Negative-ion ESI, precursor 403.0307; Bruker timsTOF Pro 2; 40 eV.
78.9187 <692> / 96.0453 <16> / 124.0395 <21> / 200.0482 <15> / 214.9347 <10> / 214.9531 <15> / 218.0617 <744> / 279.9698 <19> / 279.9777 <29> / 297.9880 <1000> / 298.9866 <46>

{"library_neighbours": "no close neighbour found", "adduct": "[M+HCOO]-", "formula": "C14H16BrFN2O3", "groups": "amide, alcohol, benzene ring, piperidine, aryl fluoride, aryl bromide", "smiles": "NC(=O)CC1(O)CCCN(C(=O)c2cc(F)cc(Br)c2)C1"}
